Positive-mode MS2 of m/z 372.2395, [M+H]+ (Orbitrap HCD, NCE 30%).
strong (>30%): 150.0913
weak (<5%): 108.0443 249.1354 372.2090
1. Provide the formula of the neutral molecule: C20H29N5O2
2. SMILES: CC(=O)NCC1CN(C(=O)c2ccn(C(C)C)c2C)CC1c1cncn1C
